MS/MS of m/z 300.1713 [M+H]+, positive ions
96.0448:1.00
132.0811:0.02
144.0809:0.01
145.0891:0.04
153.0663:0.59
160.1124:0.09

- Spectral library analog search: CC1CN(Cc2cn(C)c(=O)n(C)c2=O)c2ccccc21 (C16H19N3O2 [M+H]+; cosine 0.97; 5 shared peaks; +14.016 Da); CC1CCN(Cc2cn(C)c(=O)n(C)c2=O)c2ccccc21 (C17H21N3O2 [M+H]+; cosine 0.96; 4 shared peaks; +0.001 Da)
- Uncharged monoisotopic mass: 299.1634
- Neutral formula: C17H21N3O2
- Formula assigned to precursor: C17H22N3O2+
- What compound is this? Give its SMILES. Cn1cc(CN2c3ccccc3CC2(C)C)c(=O)n(C)c1=O
- Instrument: Bruker timsTOF Pro 2
- Collision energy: 40 eV
- CCS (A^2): 169.5
